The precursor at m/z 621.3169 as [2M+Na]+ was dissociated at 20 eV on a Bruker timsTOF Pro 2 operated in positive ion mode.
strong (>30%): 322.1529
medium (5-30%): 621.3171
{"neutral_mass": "299.1634", "formula": "C17H21N3O2", "precursor_ion": "C34H42N6NaO4+"}
